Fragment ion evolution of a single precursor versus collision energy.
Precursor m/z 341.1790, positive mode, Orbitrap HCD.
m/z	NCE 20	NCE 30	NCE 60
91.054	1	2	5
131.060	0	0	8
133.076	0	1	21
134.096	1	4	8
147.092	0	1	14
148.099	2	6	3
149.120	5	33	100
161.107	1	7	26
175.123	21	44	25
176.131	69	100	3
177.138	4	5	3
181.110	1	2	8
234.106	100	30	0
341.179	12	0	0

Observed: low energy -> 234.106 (C12H16N3S+) base peak; high energy -> 149.120 (C10H15N+) base peak.
1. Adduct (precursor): [M+H]+
2. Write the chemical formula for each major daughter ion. 234.106 C12H16N3S+; 176.131 C11H16N2+; 175.123 C11H15N2+; 161.107 C10H13N2+; 149.120 C10H15N+; 147.092 C9H11N2+
3. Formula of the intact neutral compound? C19H24N4S
4. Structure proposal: CCN(CC)c1ccc(C=NNC(=S)NCc2ccccc2)cc1
